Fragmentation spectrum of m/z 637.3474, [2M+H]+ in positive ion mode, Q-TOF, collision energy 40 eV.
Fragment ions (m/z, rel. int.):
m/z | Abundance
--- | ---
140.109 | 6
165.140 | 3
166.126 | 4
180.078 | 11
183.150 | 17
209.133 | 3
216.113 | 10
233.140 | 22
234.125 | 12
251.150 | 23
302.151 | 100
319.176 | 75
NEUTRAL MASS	318.1692
FORMULA	C16H22N4O3
FRAGMENTS	319.176 C16H23N4O3+; 302.151 C16H20N3O3+; 251.150 C12H19N4O2+; 234.125 C12H16N3O2+; 233.140 C12H17N4O+; 216.113 C12H14N3O+; 183.150 C10H19N2O+; 180.078 C8H10N3O2+
GROUPS	amide; piperazine
SMILES	CC1(C)CN(C(=O)C2CC2)CCN1C(=O)c1cc(C(N)=O)c[nH]1
